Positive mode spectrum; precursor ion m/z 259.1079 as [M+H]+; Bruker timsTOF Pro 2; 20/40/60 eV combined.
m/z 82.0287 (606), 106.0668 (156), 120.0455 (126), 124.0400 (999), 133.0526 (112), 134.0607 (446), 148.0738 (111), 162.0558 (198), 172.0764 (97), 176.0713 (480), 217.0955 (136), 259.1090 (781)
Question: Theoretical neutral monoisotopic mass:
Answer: 258.1004
Question: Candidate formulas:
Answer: C14H14N2O3 (+0.7 ppm), C7H20ClN4O2P (-2.4 ppm), C8H20Cl2N4O (-3.1 ppm), C11H18ClF3O (+3.1 ppm), C14H14F4 (-9.8 ppm); 25 CHNOPSFCl formulas within 10 ppm
Question: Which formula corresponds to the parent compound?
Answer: C14H14N2O3
Question: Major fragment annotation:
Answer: 162.0558 C9H8NO2+, 134.0607 C8H8NO+, 124.0400 C6H6NO2+, 106.0668 C7H8N+, 82.0287 C4H4NO+
Question: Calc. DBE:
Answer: 9
Question: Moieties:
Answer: amide; benzene ring
Question: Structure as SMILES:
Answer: c1(C(=O)N2CCOc3ccccc32)c(C)noc1C
